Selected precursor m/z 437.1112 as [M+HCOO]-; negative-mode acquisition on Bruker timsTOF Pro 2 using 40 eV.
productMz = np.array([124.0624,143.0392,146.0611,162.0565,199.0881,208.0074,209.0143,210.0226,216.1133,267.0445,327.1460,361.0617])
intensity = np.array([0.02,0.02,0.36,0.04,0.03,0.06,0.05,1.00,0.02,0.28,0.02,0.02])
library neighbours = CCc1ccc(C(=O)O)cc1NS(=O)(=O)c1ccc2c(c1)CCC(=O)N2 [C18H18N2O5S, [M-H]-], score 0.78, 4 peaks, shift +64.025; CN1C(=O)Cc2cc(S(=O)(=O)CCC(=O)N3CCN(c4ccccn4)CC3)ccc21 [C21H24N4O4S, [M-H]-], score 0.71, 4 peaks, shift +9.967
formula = C17H20N4O5S
precursor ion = C18H21N4O7S-
groups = lactam; alcohol; sulfonamide; benzene ring; pyrrolidine
smiles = CCc1noc(C2CC(O)CN2S(=O)(=O)c2ccc3c(c2)C(=O)NCC3)n1
